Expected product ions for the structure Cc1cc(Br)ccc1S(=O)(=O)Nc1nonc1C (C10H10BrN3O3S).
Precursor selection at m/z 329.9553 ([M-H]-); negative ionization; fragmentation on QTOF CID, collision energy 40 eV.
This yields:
[78.9197,80]; [103.9682,3]; [168.9660,100]; [232.9281,83]; [233.9363,4]; [248.9221,8]; [272.9361,3]
CCS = 159.9
